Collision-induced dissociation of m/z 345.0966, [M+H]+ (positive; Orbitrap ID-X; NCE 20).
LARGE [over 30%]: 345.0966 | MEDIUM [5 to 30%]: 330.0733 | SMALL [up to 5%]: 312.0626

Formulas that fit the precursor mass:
C18H16O7 (-0.8 ppm), C13H13N8O2P (-1.7 ppm), C15H8N10O (+3.1 ppm), C12H22Cl2N2O5 (-3.6 ppm); 50 CHNOPSFCl formulas within 5 ppm
What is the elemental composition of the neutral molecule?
C18H16O7
State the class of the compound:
Benzenoids > Anthracenes
Biosynthetic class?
Polyketides; Polycyclic aromatic polyketides; Anthraquinones and anthrones
Best-matching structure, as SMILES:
COc1cc2c(c(O)c1OC)C(=O)c1c(cc(C)c(O)c1OC)C2=O
Compound:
Obtusin
